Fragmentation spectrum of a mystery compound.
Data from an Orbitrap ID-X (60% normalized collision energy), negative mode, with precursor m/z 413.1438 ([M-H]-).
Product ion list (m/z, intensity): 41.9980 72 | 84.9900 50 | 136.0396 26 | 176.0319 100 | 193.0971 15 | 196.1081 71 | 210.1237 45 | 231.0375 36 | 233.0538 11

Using [M-H]-, the arithmetic 413.1438 + 1.0073 gives 414.1511 Da for M.
Formula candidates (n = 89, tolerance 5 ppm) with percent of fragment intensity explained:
C18H21F3N4O4 -1.0 ppm, 96%
C12H22F3N8O3P +1.5 ppm, 89%
C19H25F2N2O4P -2.2 ppm, 94%
Top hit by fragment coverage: C18H21F3N4O4 [-1.0 ppm, RDBE 9]
Explained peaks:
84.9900 CF3O-, loss of C17H20N4O3
41.9980 CNO-, loss of C17H20F3N3O3; cyanate
Cleaved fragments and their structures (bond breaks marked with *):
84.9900 *OC(F)(F)F
Verdict: CCN1CCC2(CC1)NC(=O)N(CC(=O)Nc1ccc(OC(F)(F)F)cc1)C2=O (formula C18H21F3N4O4).
